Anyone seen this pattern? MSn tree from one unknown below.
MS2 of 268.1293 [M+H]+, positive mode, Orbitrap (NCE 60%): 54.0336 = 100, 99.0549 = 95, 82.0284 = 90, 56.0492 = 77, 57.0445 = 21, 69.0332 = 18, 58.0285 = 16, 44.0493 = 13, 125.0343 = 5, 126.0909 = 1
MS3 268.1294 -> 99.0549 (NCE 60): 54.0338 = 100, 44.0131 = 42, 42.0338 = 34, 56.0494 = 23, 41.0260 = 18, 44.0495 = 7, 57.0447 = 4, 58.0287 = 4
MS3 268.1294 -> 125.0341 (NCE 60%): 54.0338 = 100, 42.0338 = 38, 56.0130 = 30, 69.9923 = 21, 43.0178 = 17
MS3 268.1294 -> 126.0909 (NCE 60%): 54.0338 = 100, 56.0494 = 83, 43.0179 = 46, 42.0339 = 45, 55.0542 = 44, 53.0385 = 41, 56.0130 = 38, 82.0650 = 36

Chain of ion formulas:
C12H18N3O4+ -(C8H11NO3)-> C4H7N2O+
C12H18N3O4+ -(C7H13NO2)-> C5H5N2O2+
C12H18N3O4+ -(C5H6N2O3)-> C7H12NO+
{"formula": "C12H17N3O4", "smiles": "Cc1cc(NC(=O)NCC2CC3COCC3O2)on1"}
